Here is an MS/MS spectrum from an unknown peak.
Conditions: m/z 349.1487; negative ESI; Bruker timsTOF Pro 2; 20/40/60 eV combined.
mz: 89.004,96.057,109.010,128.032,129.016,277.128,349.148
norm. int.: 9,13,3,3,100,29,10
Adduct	[M-H]-
Formula	C17H20F2N4O2
Smiles	CCc1nc2n(n1)CCCC2NC(=O)C(C)Oc1ccc(F)c(F)c1
